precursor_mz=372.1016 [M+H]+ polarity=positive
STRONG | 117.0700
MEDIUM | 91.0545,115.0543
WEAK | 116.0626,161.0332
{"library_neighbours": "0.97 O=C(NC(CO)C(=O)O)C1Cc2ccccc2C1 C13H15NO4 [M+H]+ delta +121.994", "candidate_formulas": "C18H17N3O4S (+0.9 ppm), C10H21F3NO8P (-3.7 ppm), C14H23ClFNO5S (-7.1 ppm), C21H19ClFNS (+8.7 ppm), C13H20ClF6NS (+9.2 ppm); 122 CHNOPSFCl formulas within 10 ppm", "formula": "C18H17N3O4S", "precursor_ion": "C18H18N3O4S+", "fragments": "117.0700 C9H9+, 115.0543 C9H7+, 91.0545 C7H7+", "diagnostic_ions": "91.0545 = benzyl/tropylium", "groups": "sulfonamide, benzene ring, pyrimidine", "smiles": "CN(C1Cc2ccccc2C1)S(=O)(=O)c1ccc2[nH]c(=O)[nH]c(=O)c2c1", "instrument": "Bruker timsTOF Pro 2", "collision_energy": "stepped 20/40/60 eV", "ccs": "186.6"}
